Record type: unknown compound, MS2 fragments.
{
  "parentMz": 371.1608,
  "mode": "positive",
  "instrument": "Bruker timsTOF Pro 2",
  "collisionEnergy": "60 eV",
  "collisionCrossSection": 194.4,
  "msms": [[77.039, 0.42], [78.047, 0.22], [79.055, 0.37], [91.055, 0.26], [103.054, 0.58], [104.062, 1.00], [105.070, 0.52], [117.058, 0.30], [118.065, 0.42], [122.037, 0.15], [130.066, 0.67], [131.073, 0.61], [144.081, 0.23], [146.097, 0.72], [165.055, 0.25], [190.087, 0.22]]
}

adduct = [M+H]+
neutral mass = 370.1529
fragments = 146.097 C10H12N+, 131.073 C9H9N+, 130.066 C9H8N+, 104.062 C8H8+, 103.054 C8H7+
formula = C20H22N2O5
rdbe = 11
smiles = COc1ccc(OC)c(C(=O)NC(C)c2ccc(N3CCOC3=O)cc2)c1
name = 2,5-dimethoxy-N-{1-[4-(2-oxo-1,3-oxazolidin-3-yl)phenyl]ethyl}benzamide
